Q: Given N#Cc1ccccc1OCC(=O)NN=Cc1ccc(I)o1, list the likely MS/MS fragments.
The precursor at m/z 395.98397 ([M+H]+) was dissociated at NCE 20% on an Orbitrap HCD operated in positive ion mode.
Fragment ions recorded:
118.05250 46
133.05220 30 C8H7NO+
137.03450 100 C6H5N2O2+
177.06590 30 C9H9N2O2+
202.06102 66 C10H8N3O2+
248.95175 41 C6H6IN2O+
276.94672 33 C7H6IN2O2+
395.98389 55 C14H11IN3O3+
